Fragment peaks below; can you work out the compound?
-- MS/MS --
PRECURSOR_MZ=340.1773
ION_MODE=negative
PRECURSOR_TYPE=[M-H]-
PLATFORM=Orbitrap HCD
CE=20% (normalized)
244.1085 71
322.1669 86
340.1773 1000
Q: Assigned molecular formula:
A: C18H23N5O2
Q: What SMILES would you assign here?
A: Cc1cc(C(=O)Nc2ccc(C(N)=O)c(N3CCCCC3)c2)n(C)n1
